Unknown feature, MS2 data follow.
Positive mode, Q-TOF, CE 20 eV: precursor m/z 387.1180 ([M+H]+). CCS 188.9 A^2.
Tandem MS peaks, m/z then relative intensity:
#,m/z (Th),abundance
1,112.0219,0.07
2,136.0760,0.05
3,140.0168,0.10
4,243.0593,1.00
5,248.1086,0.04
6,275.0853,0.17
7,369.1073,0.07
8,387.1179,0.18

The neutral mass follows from [M+H]+ as 387.1180 - 1.0073 = 386.1107 Da.
157 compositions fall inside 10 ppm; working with C20H19FN2O3S (+1.8 ppm; RDBE 12).
Top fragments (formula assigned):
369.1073 C20H18FN2O2S+, loss of water (H2O)
275.0853 C14H15N2O2S+, loss of C6H5FO
248.1086 C14H15FNO2+, loss of C6H5NOS
140.0168 C6H6NOS+, loss of C14H14FNO2
136.0760 C8H10NO+, loss of C12H10FNO2S
112.0219 C5H6NS+, loss of C15H14FNO3
Result: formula C20H19FN2O3S, SMILES COc1ccc(COc2cccc(F)c2)cc1NC(=O)Cc1csc(C)n1
